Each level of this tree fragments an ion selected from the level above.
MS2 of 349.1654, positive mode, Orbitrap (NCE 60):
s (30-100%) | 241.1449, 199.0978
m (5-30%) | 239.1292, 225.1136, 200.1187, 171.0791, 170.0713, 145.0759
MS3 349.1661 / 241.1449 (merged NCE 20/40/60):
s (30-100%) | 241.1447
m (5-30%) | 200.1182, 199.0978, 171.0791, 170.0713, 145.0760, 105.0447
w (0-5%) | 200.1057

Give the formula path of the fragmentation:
C20H21N4O2+, minus C6H4O2 gives C14H17N4+
adduct	[M+H]+
formula	C20H20N4O2
smiles	Cc1cc(N(C)CC2COc3ccccc3O2)nc(-c2cccnc2)n1
